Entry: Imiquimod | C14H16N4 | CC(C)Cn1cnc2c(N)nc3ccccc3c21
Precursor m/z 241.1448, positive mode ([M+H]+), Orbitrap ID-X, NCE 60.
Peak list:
41.038 4
57.070 8
131.060 2
141.045 6
168.056 4
185.082 100
198.090 3
